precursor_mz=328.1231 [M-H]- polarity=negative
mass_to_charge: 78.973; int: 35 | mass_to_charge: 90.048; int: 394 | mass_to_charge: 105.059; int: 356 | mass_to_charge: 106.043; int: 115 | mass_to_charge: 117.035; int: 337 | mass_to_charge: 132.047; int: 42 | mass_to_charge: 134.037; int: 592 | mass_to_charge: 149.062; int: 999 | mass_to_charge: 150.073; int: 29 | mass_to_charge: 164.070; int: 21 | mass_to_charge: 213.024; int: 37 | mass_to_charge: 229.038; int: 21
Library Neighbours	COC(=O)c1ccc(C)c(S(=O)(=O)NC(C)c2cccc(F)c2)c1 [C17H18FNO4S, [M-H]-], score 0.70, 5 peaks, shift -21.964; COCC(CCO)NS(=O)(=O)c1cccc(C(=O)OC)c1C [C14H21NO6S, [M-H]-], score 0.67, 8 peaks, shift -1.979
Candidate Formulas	C15H23NO5S (+2.1 ppm), C8H21ClFN9S (-2.9 ppm), C11H16F5N5O (+8.7 ppm); 45 CHNOPSFCl formulas within 10 ppm
Formula	C15H23NO5S
Fragments	149.062 C9H9O2-, 134.037 C8H6O2-, 90.048 C7H6-
Groups	ester, alcohol, methoxy, sulfonamide, benzene ring
Smiles	O=S(=O)(NC(C)(C)C(C)(C)O)c1cccc(C(=O)OC)c1C
Instrument	Bruker timsTOF Pro 2
Collision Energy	60 eV
Ccs	175.3
